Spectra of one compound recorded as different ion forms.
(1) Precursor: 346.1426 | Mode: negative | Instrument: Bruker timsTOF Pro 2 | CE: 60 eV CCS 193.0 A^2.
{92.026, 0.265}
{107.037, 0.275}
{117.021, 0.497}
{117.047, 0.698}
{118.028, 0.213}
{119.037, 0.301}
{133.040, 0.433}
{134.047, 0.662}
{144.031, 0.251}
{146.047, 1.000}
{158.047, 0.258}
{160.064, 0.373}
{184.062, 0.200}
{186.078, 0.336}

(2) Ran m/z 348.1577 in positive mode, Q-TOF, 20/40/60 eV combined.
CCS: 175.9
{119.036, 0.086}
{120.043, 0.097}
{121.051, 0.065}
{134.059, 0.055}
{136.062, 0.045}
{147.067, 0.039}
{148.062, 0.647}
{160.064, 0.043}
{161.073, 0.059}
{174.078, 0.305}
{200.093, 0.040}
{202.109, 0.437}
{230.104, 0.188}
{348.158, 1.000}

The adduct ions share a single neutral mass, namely 347.1499 from 346.1426 as [M-H]-; 347.1504 from 348.1577 as [M+H]+.
Q: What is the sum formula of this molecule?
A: C18H17N7O
Q: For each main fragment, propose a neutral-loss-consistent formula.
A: from the [M+H]+ precursor, 202.109 C10H12N5+, 174.078 C8H8N5+, 148.062 C6H6N5+, 120.043 C7H6NO+, 119.036 C5H3N4+
Q: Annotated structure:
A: c1ccc(-c2noc(C3CCN(c4ncnc5nc[nH]c45)CC3)n2)cc1
